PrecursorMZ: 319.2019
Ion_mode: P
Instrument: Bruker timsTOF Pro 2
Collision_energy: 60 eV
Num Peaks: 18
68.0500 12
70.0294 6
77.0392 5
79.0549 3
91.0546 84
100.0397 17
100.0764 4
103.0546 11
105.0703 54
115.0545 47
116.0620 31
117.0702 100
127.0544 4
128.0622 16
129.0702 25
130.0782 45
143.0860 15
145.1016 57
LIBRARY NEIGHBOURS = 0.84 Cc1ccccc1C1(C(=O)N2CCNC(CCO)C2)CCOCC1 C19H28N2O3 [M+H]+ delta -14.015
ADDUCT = [M+H]+
FORMULA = C18H26N2O3
DIAGNOSTIC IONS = 91.0546 = benzyl/tropylium
GROUPS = methoxy, urea, benzene ring, pyrrolidine
SMILES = COC1CN(C(=O)NC2CCC(C)c3ccccc32)CC1OC
